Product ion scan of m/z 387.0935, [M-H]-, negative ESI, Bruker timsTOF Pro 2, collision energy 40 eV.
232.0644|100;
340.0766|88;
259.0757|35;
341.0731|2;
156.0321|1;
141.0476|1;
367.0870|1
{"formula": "C18H17FN4O3S", "precursor_ion": "C18H16FN4O3S-", "fragments": "340.0766 C17H14N3O3S-", "groups": "amide, sulfonamide, benzene ring, pyrazole, aryl fluoride", "smiles": "CN(C)S(=O)(=O)c1ccc(F)c(NC(=O)c2cnn(-c3ccccc3)c2)c1", "name": "N-[5-(dimethylsulfamoyl)-2-fluorophenyl]-1-phenyl-1H-pyrazole-4-carboxamide"}
